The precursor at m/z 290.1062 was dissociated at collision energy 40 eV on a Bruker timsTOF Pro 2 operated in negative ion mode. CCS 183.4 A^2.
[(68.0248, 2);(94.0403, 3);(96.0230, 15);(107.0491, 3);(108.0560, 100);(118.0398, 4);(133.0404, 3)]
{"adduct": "[M-H]-", "neutral_mass": "291.1132", "formula": "C13H14FN5O2", "precursor_ion": "C13H13FN5O2-", "fragments": "118.0398 C6H4N3-; 108.0560 C5H6N3-; 94.0403 C4H4N3-", "smiles": "O=C(NCC1CCC(c2ncn[nH]2)O1)c1ncccc1F"}
